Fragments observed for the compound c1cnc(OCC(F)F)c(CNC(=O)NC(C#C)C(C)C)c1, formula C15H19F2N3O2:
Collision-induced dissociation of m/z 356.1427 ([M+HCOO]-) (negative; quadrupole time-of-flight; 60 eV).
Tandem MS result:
118.031 28
123.059 43
131.039 70
148.028 100 C7H4N2O2-
184.052 83
212.047 13
226.057 16 C10H8F2N2O2-
239.073 25
